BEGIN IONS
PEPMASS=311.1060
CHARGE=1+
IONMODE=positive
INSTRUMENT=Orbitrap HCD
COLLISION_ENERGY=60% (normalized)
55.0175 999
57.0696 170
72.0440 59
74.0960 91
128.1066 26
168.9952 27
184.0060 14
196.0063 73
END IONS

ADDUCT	[M+H]+
PRECURSOR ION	C14H19N2O4S+
FRAGMENTS	74.0960 C4H12N+; 57.0696 C4H9+; 55.0175 C3H3O+
DIAGNOSTIC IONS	57.0696 = butyl cation
FORMULA	C14H18N2O4S
RDBE	7
GROUPS	amide; lactam; sulfonamide; benzene ring
SMILES	CC(C)CNC(=O)CCN1C(=O)c2ccccc2S1(=O)=O
